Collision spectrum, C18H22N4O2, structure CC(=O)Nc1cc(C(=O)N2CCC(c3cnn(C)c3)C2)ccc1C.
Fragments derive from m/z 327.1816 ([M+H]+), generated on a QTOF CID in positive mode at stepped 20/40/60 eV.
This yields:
{"mz": [77.040, 79.055, 95.061, 106.066, 120.081, 134.061, 135.092, 148.076, 176.071, 285.171, 327.182], "abundance": [12, 12, 6, 19, 4, 19, 12, 28, 100, 32, 90]}
